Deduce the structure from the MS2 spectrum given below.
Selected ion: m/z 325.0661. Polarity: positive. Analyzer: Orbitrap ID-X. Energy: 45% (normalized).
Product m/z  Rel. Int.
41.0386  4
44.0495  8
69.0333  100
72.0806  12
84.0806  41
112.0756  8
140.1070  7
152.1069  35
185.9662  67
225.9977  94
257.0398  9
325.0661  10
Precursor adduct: [M+H]+. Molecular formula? C13H17BrN4O. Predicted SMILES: CN(CC1CN(c2ncc(Br)cn2)C1)C(=O)C1CC1.
